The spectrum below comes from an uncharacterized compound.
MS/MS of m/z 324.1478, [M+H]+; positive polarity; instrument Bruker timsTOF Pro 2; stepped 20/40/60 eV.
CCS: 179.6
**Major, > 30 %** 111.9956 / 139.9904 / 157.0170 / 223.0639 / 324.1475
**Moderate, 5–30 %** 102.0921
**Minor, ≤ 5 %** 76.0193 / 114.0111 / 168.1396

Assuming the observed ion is [M+H]+, M is 324.1478 - 1.0073 = 323.1405 Da.
Accurate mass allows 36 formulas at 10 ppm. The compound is C16H22ClN3O2 (+1.5 ppm, 7 rings plus double bonds).
The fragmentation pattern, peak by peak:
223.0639 C11H12ClN2O+, loss of C5H11NO
157.0170 C6H6ClN2O+, loss of C10H17NO
139.9904 C6H3ClNO+, loss of C10H20N2O
111.9956 C5H3ClN+, loss of C11H20N2O2
102.0921 C5H12NO+, loss of C11H11ClN2O
ID: COC1CCN(C2CCCC2NC(=O)c2cncc(Cl)c2)C1  FORMULA: C16H22ClN3O2
